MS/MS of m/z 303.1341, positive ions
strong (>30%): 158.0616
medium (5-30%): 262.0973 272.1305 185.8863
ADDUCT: [M+H]+
CANDIDATE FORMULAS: C16H18N2O4 (+0.6 ppm), C14H20F2N2OS (+1.3 ppm), C10H19N6O3P (+4.0 ppm), C9H23FN4O2S2 (+7.2 ppm); 41 CHNOPSFCl formulas within 10 ppm
FORMULA: C16H18N2O4
SMILES: O=C(Cn1ccc2ccccc2c1=O)N(C)C1COCC1O
INSTRUMENT: Bruker timsTOF Pro 2
COLLISION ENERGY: stepped 20/40/60 eV
CCS: 234.7
